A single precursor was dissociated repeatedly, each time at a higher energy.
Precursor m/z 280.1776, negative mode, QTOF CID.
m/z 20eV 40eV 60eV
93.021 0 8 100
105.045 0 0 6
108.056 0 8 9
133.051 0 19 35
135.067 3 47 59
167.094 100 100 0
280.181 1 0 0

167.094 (C7H11N4O-) is most intense at low collision energy but is overtaken by 93.021 (C3HN4-) at high collision energy.
- Which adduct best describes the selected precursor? [M-H]-
- Product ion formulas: 167.094 C7H11N4O-, 135.067 C6H7N4-, 133.051 C6H5N4-, 93.021 C3HN4-
- From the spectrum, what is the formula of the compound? C13H23N5O2
- Top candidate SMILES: CCN(C)C(=O)CCN1CC(OC)CC1c1ncn[nH]1
